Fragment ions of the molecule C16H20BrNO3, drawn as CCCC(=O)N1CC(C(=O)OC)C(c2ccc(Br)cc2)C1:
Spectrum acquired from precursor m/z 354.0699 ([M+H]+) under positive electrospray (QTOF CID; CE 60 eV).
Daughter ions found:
MAJOR, over 30%:
144.0580 [C10H8O+],116.0628 [C9H8+],128.0629 [C10H8+]
MODERATE, 5 to 30%:
168.9656 [C7H6Br+],130.0657,104.0625 [C8H8+],197.9917 [C8H9BrN+],144.0811,222.9761 [C10H8BrO+],145.0897,119.0739 [C8H9N+],143.0728
Collision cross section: 275.8
